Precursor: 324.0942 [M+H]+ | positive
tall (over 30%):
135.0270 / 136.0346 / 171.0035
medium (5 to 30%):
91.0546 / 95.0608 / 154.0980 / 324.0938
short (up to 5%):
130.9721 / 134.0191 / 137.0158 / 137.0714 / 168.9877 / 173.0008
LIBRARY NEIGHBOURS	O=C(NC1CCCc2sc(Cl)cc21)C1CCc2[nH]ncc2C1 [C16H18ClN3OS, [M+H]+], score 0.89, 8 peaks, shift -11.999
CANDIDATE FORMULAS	C11H19FN3O3PS (+0.1 ppm), C8H17F4N5S2 (+2.4 ppm), C15H18ClN3OS (+3.1 ppm), C13H11F6N3 (+3.7 ppm); 68 CHNOPSFCl formulas within 10 ppm
FORMULA	C15H18ClN3OS
SMILES	O=C(CCc1cnn(C)c1)NC1CCCc2sc(Cl)cc21
NAME	N-(2-chloro-4,5,6,7-tetrahydro-1-benzothiophen-4-yl)-3-(1-methyl-1H-pyrazol-4-yl)propanamide
INSTRUMENT	Bruker timsTOF Pro 2
COLLISION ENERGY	20/40/60 eV combined
CCS	169.9
